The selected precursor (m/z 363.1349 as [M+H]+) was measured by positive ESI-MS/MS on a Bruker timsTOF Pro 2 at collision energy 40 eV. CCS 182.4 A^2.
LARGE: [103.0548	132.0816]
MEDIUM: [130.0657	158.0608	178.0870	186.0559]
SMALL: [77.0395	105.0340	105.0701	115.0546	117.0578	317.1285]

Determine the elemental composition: C21H18N2O4
What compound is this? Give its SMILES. O=C(O)C1Cc2ccccc2CN1C(=O)Cc1coc(-c2ccccc2)n1
